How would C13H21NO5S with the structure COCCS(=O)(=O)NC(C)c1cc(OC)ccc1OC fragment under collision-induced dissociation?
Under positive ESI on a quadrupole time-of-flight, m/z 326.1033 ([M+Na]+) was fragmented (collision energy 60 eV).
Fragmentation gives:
big peaks: [135.044 [C8H7O2+] 150.068 [C9H10O2+]]
mid-size peaks: [77.038 [C6H5+] 77.041 79.054 [C6H7+] 103.055 [C8H7+] 105.071 [C8H9+] 107.049 [C7H7O+] 120.056 [C8H8O+]]
small peaks: [77.045 91.054 [C7H7+] 94.041 [C6H6O+] 105.068 118.042 [C8H6O+] 137.063 156.053 [C9H9NaO+]]
Ion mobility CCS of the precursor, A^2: 170.0
